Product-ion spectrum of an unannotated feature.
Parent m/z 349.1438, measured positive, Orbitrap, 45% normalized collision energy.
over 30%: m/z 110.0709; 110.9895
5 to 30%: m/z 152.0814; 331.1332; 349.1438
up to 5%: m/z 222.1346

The [M+H]+ assignment implies a neutral mass of 349.1438 - 1.0073 = 348.1365 Da.
Searched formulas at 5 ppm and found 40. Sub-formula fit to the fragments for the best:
C15H20N6O2S -0.9 ppm, 100%
C17H23F3O2S -1.6 ppm, 63%
C12H21FN6O3S -4.2 ppm, 100%
Candidate C15H20N6O2S preferred (-0.9 ppm, RDBE 9); candidates such as C12H21FN6O3S achieve the same coverage only with more heteroatom kinds.
Annotated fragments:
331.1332 C15H19N6OS+, loss of water (H2O)
222.1346 C10H16N5O+, loss of C5H5NOS
110.9895 C5H3OS+, loss of C10H18N6O
Parts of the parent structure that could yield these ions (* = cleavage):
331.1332 *CCN(CC*)c1nc(CNC(=O)c2ccsc2)nc(N(C)C)n1
222.1346 *Cc1nc(N(C)C)nc(N2CCOCC2)n1
110.9895 *C(=O)c1ccsc1
The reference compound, CN(C)c1nc(CNC(=O)c2ccsc2)nc(N2CCOCC2)n1, has the formula C15H20N6O2S.
